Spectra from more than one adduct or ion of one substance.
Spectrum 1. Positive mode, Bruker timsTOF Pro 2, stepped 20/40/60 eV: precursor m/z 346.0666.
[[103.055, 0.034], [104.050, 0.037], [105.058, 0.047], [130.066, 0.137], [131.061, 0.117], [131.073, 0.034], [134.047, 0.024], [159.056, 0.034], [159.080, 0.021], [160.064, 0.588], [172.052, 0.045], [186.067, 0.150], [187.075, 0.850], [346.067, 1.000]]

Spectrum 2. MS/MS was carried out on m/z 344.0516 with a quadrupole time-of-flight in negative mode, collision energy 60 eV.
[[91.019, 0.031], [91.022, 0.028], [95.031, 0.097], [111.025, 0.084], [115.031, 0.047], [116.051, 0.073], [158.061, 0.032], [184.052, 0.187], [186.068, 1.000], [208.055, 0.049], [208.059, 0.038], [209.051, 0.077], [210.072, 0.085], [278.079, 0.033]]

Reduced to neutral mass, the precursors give 345.0593 from 346.0666 as [M+H]+; 345.0589 from 344.0516 as [M-H]-.
Q: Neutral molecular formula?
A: C16H12FN3O3S
Q: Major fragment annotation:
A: from the [M-H]- precursor, 208.059 C11H11FNS-; 208.055 C9H10N3OS-; 186.068 C10H8N3O-; 95.031 C6H4F-
Q: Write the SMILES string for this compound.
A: O=c1ccc(-c2cccc(NS(=O)(=O)c3cccc(F)c3)c2)n[nH]1
Q: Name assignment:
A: 3-fluoro-N-[3-(6-oxo-1,6-dihydropyridazin-3-yl)phenyl]benzene-1-sulfonamide
